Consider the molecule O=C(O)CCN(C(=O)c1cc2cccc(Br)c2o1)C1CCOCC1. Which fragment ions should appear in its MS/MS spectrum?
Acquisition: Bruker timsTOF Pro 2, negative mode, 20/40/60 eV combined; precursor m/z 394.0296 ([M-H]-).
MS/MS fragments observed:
78.919:46 194.946:86 322.009:100 394.031:34
CCS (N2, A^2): 191.1
